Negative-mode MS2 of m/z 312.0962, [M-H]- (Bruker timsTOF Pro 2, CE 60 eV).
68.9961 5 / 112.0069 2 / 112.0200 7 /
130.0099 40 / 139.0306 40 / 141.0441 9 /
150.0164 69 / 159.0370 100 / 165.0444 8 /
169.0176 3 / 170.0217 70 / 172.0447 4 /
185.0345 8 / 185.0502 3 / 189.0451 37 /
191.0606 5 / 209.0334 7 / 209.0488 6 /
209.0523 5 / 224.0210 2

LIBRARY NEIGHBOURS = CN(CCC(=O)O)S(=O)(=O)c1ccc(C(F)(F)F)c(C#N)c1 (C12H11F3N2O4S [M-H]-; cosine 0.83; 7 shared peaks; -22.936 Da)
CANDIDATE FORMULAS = C14H14F3N3O2 (-1.1 ppm), C13H20N3O2PS (+6.7 ppm), C10H10F3N9 (+7.5 ppm), C10H19NO10 (+8.2 ppm), C12H16FN5O2S (+8.3 ppm); 45 CHNOPSFCl formulas within 10 ppm
FORMULA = C14H14F3N3O2
FRAGMENTS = 170.0217 C8H3F3N-, 150.0164 C8H2F2N-, 130.0099 C8HFN-
SMILES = N#Cc1ccc(C(F)(F)F)c(N2CCCC(O)(C(N)=O)C2)c1
